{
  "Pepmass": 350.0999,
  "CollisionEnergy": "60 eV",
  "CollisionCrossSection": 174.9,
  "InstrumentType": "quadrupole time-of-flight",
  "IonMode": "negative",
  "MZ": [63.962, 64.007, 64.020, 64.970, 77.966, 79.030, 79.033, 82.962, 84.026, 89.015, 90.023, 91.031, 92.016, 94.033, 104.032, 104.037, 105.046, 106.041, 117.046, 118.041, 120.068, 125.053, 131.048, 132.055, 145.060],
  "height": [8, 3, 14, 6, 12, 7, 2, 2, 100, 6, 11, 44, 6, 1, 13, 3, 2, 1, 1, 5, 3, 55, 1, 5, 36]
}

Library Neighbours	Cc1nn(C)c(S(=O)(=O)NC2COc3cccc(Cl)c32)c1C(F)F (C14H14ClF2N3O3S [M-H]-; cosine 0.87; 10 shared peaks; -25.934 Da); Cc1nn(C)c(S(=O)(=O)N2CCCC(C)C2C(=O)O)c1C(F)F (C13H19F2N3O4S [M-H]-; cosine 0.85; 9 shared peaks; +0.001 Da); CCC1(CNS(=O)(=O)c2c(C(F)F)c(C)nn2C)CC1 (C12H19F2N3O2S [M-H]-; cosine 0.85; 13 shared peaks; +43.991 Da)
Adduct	[M-H]-
Candidate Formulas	C12H17F3N5O2P (-0.1 ppm), C15H23ClFNO3S (+0.2 ppm), C13H19F2N3O4S (+2.1 ppm), C11H24F2NO5PS (-2.6 ppm), C10H19FN7O2PS (+8.3 ppm); 93 CHNOPSFCl formulas within 10 ppm
Formula	C13H19F2N3O4S
Groups	carboxylic acid; sulfonamide; piperidine; pyrazole
Smiles	Cc1nn(C)c(S(=O)(=O)N2CCCC(CC(=O)O)C2)c1C(F)F
